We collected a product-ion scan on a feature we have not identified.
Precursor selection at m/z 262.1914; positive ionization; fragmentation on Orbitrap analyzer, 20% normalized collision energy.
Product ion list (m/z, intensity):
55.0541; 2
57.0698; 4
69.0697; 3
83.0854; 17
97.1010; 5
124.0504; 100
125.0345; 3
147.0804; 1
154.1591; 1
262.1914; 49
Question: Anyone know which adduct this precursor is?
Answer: [M+H]+
Question: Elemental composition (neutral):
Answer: C15H23N3O
Question: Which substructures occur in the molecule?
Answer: amide
Question: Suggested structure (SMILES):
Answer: CC(CCC1CCCCC1)NC(=O)c1cccnn1
